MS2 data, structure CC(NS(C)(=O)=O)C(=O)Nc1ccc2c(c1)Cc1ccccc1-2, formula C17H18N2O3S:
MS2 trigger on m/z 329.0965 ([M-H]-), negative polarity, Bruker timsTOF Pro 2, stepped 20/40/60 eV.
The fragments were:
329.097 59% [C17H17N2O3S-]
251.119 100% [C16H15N2O-]
180.082 98% [C13H10N-]
179.074 12%
148.008 18% [C4H6NO3S-]
93.997 4% [CH4NO2S-]
78.986 8% [CH3O2S-]
CCS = 183.4
